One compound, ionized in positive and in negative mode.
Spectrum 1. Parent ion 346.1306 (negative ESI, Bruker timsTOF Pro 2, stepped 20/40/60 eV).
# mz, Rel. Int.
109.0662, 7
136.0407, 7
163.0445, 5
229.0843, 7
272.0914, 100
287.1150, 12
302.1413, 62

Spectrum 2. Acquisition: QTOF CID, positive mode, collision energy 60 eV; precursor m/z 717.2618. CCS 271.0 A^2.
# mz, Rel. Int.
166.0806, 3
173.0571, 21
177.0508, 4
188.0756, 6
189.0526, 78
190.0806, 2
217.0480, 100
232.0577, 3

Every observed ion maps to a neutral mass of 347.1379 from 346.1306 as [M-H]-; 347.1363 from 717.2618 as [2M+Na]+.
FORMULA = C18H21NO6
FRAGMENTS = from the [M-H]- precursor, 302.1413 C17H20NO4-; 287.1150 C16H17NO4-; 272.0914 C15H14NO4-; 136.0407 C7H6NO2-; 109.0662 C7H9O-
SMILES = CCc1cc(C)c(C(=O)NC(C(=O)O)c2ccc(OC)cc2OC)o1
